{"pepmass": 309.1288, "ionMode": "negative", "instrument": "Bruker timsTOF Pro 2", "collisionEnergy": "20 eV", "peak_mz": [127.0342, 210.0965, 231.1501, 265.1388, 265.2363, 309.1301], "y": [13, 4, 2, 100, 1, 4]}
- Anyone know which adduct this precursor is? [M-H]-
- Neutral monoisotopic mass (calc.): 310.1351
- Assigned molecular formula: C15H22N2O3S
- Top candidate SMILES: Cc1sc(CNC(=O)CC2CCCC(C)C2)nc1C(=O)O
- Annotated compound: 5-methyl-2-{[2-(3-methylcyclohexyl)acetamido]methyl}-1,3-thiazole-4-carboxylic acid
